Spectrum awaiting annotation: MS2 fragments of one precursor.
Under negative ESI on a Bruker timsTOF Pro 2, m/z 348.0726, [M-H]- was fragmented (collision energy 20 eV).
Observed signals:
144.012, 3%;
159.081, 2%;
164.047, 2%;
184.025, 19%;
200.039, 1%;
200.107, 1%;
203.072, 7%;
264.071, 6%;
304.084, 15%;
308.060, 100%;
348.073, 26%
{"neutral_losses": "CO2 (carbon dioxide) to 304.084", "formula": "C14H17F2NO5S", "rdbe": "6", "smiles": "COCc1cc(C(=O)O)cc(S(=O)(=O)NC2(C)CC(F)(F)C2)c1"}
